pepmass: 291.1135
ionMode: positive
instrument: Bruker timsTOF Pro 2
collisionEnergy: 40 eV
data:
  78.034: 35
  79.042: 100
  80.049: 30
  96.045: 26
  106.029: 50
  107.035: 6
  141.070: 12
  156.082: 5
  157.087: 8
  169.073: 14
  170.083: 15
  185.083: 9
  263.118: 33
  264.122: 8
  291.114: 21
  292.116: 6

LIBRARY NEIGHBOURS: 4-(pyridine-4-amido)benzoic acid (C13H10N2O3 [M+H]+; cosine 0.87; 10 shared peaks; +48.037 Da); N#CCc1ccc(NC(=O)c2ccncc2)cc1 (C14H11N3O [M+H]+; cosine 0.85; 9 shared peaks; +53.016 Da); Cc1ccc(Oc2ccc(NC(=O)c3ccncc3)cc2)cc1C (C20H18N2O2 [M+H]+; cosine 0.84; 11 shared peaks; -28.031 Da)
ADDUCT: [M+H]+
CANDIDATE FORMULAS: C7H19FN4O5S (+0.7 ppm), C13H17F3N2S (-0.8 ppm), C18H14N2O2 (+2.4 ppm), C10H15F5N2O2 (+2.9 ppm), C10H18N4O4S (+4.6 ppm); 37 CHNOPSFCl formulas within 10 ppm
FORMULA: C18H14N2O2
FRAGMENTS: 263.118 C17H15N2O+, 106.029 C6H4NO+, 80.049 C5H6N+, 79.042 C5H5N+, 78.034 C5H4N+
NEUTRAL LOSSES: CO (carbon monoxide) to 263.118
GROUPS: amide, benzene ring, pyridine
SMILES: O=C(Nc1cccc(Oc2ccccc2)c1)c1ccncc1
NAME: N-(3-phenoxyphenyl)pyridine-4-carboxamide
